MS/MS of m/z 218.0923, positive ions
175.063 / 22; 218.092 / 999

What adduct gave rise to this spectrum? [M+H]+
Possible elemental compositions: C11H11N3O2 (-0.5 ppm), C8H15ClF3N (+2.4 ppm), C6H14F3N3S (-4.7 ppm); 4 CHNOPSFCl formulas within 5 ppm
Anyone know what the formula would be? C11H11N3O2
What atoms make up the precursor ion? C11H12N3O2+
Hydrogen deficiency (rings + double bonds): 8
Annotated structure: Cc1cc(C)n(-c2ccc(C(=O)O)cn2)n1
Which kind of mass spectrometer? Orbitrap ID-X
Energy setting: NCE 20
